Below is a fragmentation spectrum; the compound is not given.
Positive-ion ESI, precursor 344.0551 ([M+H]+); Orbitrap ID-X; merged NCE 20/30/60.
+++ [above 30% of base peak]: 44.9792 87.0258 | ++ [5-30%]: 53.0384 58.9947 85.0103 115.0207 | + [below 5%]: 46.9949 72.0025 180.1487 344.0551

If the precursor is [M+H]+, then M = 344.0551 - 1.0073 = 343.0478 Da.
formula_candidates=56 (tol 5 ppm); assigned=C15H12F3NO3S; error=-3.4 ppm; rdbe=9
Going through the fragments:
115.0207 C5H7OS+, loss of C10H6F3NO2
87.0258 C4H7S+, loss of C11H6F3NO3
85.0103 C4H5S+, loss of C11H8F3NO3
72.0025 C3H4S+, loss of C12H9F3NO3
58.9947 C2H3S+, loss of C13H10F3NO3
53.0384 C4H5+, loss of C11H8F3NO3S
44.9792 CHS+, loss of C14H12F3NO3
Explained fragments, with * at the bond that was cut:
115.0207 *C(=O)C1(SC)CC1
87.0258 *C1(SC)CC1
85.0103 *C1(SC)CC1
72.0025 *SC1(*)CC1
Structure: CSC1(C(=O)Nc2ccc3oc(C(F)(F)F)cc(=O)c3c2)CC1 (C15H12F3NO3S).
